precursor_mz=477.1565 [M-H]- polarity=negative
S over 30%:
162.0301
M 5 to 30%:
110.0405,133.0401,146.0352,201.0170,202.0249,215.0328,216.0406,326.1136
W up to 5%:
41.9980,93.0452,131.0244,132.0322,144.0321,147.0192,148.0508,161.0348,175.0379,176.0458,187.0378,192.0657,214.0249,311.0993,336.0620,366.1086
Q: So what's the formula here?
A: C25H23FN4O5
Q: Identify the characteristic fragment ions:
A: 41.9980 = cyanate
Q: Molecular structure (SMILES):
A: COc1ccc(CCn2c(=O)c3ncccc3n(CC(=O)Nc3ccc(F)cc3)c2=O)cc1OC
Q: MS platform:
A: Orbitrap ID-X
Q: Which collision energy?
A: NCE 60%
